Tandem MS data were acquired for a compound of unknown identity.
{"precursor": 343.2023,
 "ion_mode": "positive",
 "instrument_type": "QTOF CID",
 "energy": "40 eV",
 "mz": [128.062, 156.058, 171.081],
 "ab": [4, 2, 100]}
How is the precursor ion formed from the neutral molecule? [M+H]+
Which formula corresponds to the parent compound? C20H26N2O3
Which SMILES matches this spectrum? COc1ccc2cc(CN(C)C(=O)NC(C)C3CCCO3)ccc2c1
